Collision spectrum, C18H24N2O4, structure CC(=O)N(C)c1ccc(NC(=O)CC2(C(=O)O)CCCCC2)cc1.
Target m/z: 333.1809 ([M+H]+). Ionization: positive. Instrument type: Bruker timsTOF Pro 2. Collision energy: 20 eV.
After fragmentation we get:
```
287.1750:100 (C17H23N2O2+)
315.1687:58 (C18H23N2O3+)
191.0812:12 (C10H11N2O2+)
165.1024:10 (C9H13N2O+)
```
Ion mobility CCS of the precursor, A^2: 217.0
